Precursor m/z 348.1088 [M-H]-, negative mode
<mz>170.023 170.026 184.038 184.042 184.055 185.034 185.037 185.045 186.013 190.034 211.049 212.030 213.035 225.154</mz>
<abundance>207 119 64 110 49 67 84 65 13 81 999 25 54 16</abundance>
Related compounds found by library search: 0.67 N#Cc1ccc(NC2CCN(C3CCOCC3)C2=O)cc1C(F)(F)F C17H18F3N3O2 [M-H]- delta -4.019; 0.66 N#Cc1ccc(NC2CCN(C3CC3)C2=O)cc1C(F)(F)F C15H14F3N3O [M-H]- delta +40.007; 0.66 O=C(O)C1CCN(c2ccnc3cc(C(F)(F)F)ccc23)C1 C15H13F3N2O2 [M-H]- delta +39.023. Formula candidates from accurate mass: C13H15F4N5O2 (-0.3 ppm), C16H14F3N5O (+3.0 ppm), C11H23ClF2N3O3P (+7.8 ppm), C16H20ClN5S (+9.4 ppm); 78 CHNOPSFCl formulas within 10 ppm. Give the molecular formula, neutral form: C16H14F3N5O. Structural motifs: lactam; aniline nitrogen; nitrile; benzene ring; pyrazole; trifluoromethyl. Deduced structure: Cn1cc(N2CCC(Nc3ccc(C(F)(F)F)cc3C#N)C2=O)cn1. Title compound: 2-{[1-(1-methyl-1H-pyrazol-4-yl)-2-oxopyrrolidin-3-yl]amino}-5-(trifluoromethyl)benzonitrile. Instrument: Bruker timsTOF Pro 2. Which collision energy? 40 eV. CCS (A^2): 191.6.
